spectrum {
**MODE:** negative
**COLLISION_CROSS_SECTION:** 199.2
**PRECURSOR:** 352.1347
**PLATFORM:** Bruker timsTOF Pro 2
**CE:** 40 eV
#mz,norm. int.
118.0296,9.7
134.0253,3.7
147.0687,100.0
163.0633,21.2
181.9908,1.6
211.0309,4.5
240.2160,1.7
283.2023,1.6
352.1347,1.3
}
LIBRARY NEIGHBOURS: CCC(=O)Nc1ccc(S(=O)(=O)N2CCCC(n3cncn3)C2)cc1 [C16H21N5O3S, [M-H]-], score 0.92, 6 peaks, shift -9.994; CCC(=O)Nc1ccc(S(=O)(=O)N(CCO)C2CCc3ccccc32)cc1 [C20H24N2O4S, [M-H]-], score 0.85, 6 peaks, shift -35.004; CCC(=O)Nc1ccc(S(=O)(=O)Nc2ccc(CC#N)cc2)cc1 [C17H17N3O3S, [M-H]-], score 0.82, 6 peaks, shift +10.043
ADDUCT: [M-H]-
FORMULA: C16H23N3O4S
GROUPS: amide; lactam; sulfonamide; benzene ring; piperazine
SMILES: CCC(=O)Nc1ccc(S(=O)(=O)N2CCN(C)C(=O)C2(C)C)cc1
